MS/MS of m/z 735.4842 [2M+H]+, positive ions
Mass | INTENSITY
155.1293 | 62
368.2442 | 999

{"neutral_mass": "367.2372", "formula": "C21H29N5O", "fragments": "368.2442 C21H30N5O+; 155.1293 C7H15N4+", "smiles": "CC(C)n1cnnc1CN(C)C(=O)NC1C2CCC1Cc1ccccc1C2", "instrument": "Bruker timsTOF Pro 2", "collision_energy": "20 eV", "ccs": "270.6"}
